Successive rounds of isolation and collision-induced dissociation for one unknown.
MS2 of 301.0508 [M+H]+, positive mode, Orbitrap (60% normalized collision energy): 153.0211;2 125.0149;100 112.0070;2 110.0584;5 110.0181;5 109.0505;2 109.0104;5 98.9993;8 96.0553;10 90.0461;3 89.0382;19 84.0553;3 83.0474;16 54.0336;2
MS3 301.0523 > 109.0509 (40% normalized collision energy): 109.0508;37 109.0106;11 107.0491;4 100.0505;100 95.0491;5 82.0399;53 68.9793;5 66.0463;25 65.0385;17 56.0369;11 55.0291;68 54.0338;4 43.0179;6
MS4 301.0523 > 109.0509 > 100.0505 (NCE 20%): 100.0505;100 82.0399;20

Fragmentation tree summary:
C11H14ClN4O2S+ -(C7H9ClO2S)-> C4H5N4+
FORMULA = C11H13ClN4O2S
SMILES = n1cnc(CCNS(=O)(=O)c2cc(Cl)ccc2C)[nH]1
